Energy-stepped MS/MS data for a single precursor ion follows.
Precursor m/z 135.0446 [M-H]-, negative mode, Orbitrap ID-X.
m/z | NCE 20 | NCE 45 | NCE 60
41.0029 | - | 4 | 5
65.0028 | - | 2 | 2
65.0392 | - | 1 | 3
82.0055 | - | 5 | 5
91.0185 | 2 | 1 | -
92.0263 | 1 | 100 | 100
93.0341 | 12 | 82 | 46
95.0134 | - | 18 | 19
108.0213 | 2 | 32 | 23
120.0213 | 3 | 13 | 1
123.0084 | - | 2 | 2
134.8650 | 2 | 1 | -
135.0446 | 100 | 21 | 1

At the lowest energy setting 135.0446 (C8H7O2-) is the base peak; at the highest, 92.0263 (C6H4O-) is.
Q: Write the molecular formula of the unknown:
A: C8H8O2
Q: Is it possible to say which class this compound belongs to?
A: Carbonyl compounds
Q: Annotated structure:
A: CC(=O)c1ccc(O)cc1
Q: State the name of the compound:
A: 4'-Hydroxyacetophenone
